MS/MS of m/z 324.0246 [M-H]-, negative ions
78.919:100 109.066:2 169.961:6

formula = C14H16BrNO3
fragments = 169.961 C6H5BrN-; 78.919 Br-
smiles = O=C(O)C1CCCCC1C(=O)Nc1ccc(Br)cc1
instrument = Bruker timsTOF Pro 2
collision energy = 60 eV
ccs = 243.2
